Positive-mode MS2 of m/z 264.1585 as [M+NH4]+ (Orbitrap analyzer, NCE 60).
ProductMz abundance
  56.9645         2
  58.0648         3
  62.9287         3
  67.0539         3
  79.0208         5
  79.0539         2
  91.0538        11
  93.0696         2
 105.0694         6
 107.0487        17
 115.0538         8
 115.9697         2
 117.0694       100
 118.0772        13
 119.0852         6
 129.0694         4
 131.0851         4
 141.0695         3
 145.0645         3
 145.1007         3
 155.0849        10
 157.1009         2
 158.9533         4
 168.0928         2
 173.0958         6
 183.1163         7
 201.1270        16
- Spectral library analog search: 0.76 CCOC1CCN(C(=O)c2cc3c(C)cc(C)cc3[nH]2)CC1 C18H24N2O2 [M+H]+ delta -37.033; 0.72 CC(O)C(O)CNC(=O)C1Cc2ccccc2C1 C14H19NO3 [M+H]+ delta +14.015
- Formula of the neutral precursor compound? C15H18O3
- Interpreted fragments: 201.1270 C14H17O+, 117.0694 C9H9+, 107.0487 C7H7O+
- Propose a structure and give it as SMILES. CC(C(=O)O)c1ccc(CC2CCCC2=O)cc1
- Identify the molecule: Loxoprofen
